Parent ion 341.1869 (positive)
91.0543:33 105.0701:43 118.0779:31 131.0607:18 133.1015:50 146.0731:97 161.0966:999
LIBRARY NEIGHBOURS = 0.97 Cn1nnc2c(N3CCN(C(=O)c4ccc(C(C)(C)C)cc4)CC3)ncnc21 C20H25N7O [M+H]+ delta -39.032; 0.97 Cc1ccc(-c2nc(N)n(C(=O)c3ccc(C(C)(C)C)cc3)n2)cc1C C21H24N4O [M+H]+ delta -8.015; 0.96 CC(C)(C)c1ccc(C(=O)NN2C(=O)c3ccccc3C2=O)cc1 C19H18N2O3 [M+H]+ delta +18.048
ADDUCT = [M+H]+
FORMULA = C20H24N2O3
GROUPS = amide, methoxy, benzene ring
SMILES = COCC(=O)Nc1ccccc1NC(=O)c1ccc(C(C)(C)C)cc1
NAME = 4-tert-butyl-N-[2-(2-methoxyacetamido)phenyl]benzamide
INSTRUMENT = Bruker timsTOF Pro 2
COLLISION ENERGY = 40 eV
CCS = 189.7
